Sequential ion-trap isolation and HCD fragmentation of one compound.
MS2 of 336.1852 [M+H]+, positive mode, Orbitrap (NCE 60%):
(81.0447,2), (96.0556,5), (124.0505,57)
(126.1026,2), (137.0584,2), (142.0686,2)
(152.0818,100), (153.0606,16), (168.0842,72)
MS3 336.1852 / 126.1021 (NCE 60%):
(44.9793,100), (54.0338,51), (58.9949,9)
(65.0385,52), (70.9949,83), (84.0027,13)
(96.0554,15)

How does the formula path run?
C16H26N5OS+, minus C10H14N2OS gives C6H12N3+
Formula: C16H25N5OS
Smiles: CCc1cc(NC(=O)NC(C)c2nc(C(C)(C)C)cs2)n(C)n1
